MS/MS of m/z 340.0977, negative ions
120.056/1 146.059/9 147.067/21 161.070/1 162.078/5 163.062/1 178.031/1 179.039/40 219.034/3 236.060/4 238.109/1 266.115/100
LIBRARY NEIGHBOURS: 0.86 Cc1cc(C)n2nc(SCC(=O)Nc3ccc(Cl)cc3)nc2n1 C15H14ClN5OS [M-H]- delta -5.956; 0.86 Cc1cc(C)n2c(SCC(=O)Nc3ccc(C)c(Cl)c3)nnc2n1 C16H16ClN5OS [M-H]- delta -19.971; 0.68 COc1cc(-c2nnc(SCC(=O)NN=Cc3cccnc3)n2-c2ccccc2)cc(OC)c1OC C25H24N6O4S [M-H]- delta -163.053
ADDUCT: [M-H]-
FORMULA: C15H15N7OS
SMILES: Cc1cc(C)n2nc(SCC(=O)NN=Cc3cccnc3)nc2n1
INSTRUMENT: Orbitrap ID-X
COLLISION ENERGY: NCE 30%
